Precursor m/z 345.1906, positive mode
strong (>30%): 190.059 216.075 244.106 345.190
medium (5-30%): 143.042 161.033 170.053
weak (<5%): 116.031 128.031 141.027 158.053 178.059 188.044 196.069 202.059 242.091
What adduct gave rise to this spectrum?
[M+H]+
Possible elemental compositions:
C15H28ClF3N2O (-2.6 ppm), C16H23F3N4O (+2.7 ppm), C14H20N10O (+3.4 ppm), C13H30ClFN4OS (+5.9 ppm), C19H22F2N4 (+6.0 ppm); 44 CHNOPSFCl formulas within 10 ppm
What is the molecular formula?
C16H23F3N4O
Annotate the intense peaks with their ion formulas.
244.106 C11H13F3N3+; 216.075 C9H9F3N3+; 190.059 C7H7F3N3+; 161.033 C6H4F3N2+; 143.042 C6H5F2N2+
Deduced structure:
Cc1cc(C(F)(F)F)nc(N2CCC(NC3CCOCC3)CC2)n1
Instrument:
Bruker timsTOF Pro 2
Collision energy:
20/40/60 eV combined
Collision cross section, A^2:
181.9
